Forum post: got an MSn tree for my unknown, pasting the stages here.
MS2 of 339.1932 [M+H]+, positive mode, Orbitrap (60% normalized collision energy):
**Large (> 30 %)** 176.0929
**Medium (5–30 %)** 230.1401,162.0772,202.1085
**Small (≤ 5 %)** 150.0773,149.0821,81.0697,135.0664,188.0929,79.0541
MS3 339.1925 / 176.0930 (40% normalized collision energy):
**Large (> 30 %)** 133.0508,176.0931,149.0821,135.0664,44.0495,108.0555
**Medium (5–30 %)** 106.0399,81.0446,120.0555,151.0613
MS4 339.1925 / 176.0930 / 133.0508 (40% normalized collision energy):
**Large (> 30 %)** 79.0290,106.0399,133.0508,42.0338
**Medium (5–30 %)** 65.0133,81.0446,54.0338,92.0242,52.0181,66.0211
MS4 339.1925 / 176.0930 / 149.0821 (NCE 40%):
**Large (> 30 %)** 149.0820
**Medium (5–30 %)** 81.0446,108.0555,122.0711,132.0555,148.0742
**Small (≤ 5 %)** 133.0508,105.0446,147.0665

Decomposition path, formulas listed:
C18H23N6O+, minus C10H13NO gives C8H10N5+, minus C2H5N gives C6H5N4+
C18H23N6O+, minus C10H13NO gives C8H10N5+, minus CHN gives C7H9N4+
{"formula": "C18H22N6O", "smiles": "C1CCN(c2ncnc3c2ncn3C)CC1COc1cccc(C)n1"}
